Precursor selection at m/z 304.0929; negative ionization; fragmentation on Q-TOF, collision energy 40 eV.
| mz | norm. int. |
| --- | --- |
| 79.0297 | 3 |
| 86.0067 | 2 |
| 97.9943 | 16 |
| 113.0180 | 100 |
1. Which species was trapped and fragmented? [M-H]-
2. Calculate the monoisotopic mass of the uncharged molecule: 305.0998
3. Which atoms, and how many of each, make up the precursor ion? C15H15FN3OS-
4. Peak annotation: 113.0180 C4H5N2S-; 97.9943 C3H2N2S-
5. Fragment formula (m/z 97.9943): C3H2N2S-
6. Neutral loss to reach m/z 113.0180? C11H10FNO
7. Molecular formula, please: C15H16FN3OS
8. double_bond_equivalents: 9
9. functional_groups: urea; benzene ring; thiazole; aryl fluoride
10. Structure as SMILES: Cc1cnc(NC(=O)NC2CCCc3cc(F)ccc32)s1
